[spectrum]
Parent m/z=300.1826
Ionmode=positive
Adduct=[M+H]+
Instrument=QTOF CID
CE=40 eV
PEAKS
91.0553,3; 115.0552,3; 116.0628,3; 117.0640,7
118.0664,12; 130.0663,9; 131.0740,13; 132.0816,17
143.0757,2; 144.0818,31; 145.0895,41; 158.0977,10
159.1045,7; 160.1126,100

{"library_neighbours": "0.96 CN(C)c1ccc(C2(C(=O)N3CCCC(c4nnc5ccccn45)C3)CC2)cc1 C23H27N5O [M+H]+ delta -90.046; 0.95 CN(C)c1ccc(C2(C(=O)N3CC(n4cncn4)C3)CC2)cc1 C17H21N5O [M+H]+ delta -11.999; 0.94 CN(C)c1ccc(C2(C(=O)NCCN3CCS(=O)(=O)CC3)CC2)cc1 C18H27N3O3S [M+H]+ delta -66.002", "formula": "C16H21N5O", "groups": "amide, aniline nitrogen, benzene ring", "smiles": "c1cc(N(C)C)ccc1C1(C(=O)NC(C)c2nc[nH]n2)CC1"}
